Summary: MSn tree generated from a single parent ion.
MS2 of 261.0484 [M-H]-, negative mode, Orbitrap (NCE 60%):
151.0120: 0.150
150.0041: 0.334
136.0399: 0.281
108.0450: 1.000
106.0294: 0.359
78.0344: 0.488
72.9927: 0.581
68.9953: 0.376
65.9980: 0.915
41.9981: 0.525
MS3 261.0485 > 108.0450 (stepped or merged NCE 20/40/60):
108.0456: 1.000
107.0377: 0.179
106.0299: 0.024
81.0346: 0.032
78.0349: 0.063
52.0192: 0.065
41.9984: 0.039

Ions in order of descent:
C10H8F3N2O3- -(C4H2F3NO2)-> C6H6NO-
{"formula": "C10H9F3N2O3", "smiles": "O=C(Nc1cc(C(F)(F)F)no1)C1C2COCC21"}
